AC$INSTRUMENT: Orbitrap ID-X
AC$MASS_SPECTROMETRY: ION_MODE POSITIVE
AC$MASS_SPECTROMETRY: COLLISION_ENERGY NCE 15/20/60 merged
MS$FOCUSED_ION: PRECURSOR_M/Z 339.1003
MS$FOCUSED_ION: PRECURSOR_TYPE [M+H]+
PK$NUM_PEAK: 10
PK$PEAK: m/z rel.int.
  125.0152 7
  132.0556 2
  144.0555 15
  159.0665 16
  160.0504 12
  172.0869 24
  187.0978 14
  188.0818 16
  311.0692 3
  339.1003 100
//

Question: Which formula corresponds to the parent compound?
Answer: C18H15ClN4O
Question: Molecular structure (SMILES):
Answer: CCn1cnc2ccc(-c3noc(Cc4ccc(Cl)cc4)n3)cc21
Question: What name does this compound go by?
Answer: 6-{5-[(4-CHLOROPHENYL)METHYL]-1,2,4-OXADIAZOL-3-YL}-1-ETHYL-1H-1,3-BENZODIAZOLE
